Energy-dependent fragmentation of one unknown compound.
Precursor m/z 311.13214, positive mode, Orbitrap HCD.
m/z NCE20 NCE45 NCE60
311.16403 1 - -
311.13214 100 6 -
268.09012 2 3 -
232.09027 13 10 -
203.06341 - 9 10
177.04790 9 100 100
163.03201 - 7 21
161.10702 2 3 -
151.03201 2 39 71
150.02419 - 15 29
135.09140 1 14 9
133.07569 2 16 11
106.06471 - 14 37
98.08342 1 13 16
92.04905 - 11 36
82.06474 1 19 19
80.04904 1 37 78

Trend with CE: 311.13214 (C17H19N4S+) dominant early, 177.04790 (C9H9N2S+) dominant late.
ADDUCT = [M+H]+
FORMULA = C17H18N4S
SMILES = c1ccc2c(N3CCN(Cc4ccncc4)CC3)nsc2c1
